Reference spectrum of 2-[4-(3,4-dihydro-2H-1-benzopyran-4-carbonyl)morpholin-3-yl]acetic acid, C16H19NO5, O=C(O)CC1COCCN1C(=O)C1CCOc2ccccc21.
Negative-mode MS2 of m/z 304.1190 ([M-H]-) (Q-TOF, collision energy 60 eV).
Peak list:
strong (>30%): 133.0666
medium (5-30%): 83.0135 106.0424 107.0497 144.0684
weak (<5%): 146.0620
